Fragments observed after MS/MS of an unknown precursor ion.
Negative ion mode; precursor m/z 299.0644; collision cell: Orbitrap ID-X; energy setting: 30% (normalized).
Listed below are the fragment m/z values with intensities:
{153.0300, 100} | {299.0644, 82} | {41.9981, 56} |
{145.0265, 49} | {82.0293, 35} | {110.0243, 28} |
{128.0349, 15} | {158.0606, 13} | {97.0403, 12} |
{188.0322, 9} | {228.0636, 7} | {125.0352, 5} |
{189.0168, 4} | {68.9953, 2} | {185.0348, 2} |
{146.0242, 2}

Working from [M-H]-: M = 299.0644 + 1.0073 = 300.0717 Da.
Candidates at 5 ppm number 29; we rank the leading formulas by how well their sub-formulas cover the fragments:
C13H11F3N2O3 -1.7 ppm, 99%
C11H8N8O3 -0.9 ppm, 94%
C10H12N4O7 +3.6 ppm, 81%
C8H14F2N4O4S +4.3 ppm, 80%
C9H18FN2O4PS +2.6 ppm, 78%
m/z 68.9953 fits C13H11F3N2O3 (as CF3-) and rules out C11H8N8O3.
On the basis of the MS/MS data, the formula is C13H11F3N2O3 (-1.7 ppm; 8 rings and double bonds).
Can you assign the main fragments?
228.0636 C11H9F3NO-, loss of C2HNO2
158.0606 C10H8NO-, loss of C3H2F3NO2
153.0300 C6H5N2O3-, loss of C7H5F3
145.0265 C7H4F3-, loss of C6H6N2O3
125.0352 C5H5N2O2-, loss of C8H5F3O
110.0243 C5H4NO2-, loss of C8H6F3NO
97.0403 C4H5N2O-, loss of C9H5F3O2
82.0293 C4H4NO-, loss of C9H6F3NO2
41.9981 CNO-, loss of C12H10F3NO2; cyanate
Formula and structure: C13H11F3N2O3; O=C1CCC(NC(=O)c2ccccc2C(F)(F)F)C(=O)N1
